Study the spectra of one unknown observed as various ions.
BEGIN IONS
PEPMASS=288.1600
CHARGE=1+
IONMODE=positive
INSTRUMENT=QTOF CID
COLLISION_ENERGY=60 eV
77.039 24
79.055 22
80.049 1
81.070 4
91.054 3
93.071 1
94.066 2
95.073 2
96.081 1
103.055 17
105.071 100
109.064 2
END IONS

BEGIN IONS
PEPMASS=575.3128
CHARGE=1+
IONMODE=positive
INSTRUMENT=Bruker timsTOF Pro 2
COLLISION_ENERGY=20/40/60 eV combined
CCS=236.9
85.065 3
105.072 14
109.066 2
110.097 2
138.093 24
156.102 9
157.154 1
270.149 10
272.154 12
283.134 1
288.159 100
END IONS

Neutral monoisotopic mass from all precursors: 287.1527 from 288.1600 as [M+H]+, 287.1528 from 575.3128 as [2M+H]+.
{"formula": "C17H21NO3", "fragments": "from the [M+H]+ precursor, 105.071 C8H9+, 103.055 C8H7+, 81.070 C6H9+, 79.055 C6H7+, 77.039 C6H5+", "smiles": "Cc1ccccc1CC(=O)N1CCC2(CC1)CC2C(=O)O"}
